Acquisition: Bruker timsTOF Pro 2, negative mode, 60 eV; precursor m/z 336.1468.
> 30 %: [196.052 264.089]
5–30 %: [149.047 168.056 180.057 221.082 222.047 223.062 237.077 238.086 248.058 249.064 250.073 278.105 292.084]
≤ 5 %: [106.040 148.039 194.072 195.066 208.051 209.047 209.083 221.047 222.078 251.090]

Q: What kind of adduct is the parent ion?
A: [M-H]-
Q: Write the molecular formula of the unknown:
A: C18H19N5O2
Q: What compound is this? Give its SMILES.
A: CCCN1C(=O)CCc2cc(Nc3ncnc4onc(C)c34)ccc21
